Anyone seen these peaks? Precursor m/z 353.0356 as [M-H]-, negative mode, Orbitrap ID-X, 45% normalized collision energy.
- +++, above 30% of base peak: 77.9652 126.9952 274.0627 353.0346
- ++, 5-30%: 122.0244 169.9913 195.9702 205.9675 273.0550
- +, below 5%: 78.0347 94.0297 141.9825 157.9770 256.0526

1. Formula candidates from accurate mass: C9H16ClN6O3PS (-0.6 ppm), C19H9F3N2S (-2.8 ppm), C15H15ClN2O4S (-3.5 ppm); 75 CHNOPSFCl formulas within 5 ppm
2. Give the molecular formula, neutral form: C15H15ClN2O4S
3. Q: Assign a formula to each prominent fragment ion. 274.0627 C15H13ClNO2-, 273.0550 C15H12ClNO2-, 169.9913 C6H4NO3S-, 126.9952 C6H4ClO-, 77.9652 NO2S-
4. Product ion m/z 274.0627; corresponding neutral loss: HNO2S
5. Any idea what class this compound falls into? Anilides
6. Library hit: Xipamide
7. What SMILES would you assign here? Oc1cc(Cl)c(S(N)(=O)=O)cc1C(=O)Nc1c(C)cccc1C
